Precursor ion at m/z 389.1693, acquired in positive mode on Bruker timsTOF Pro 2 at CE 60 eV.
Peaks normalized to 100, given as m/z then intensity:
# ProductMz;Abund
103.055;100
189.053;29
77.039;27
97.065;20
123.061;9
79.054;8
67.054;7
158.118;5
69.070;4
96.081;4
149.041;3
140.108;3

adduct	[M+H]+
formula	C18H23F3N2O4
fragments	189.053 C9H8F3O+; 103.055 C8H7+; 77.039 C6H5+
smiles	CC(NC(=O)N1CCOC2(CCOCC2)C1)c1ccc(OC(F)(F)F)cc1
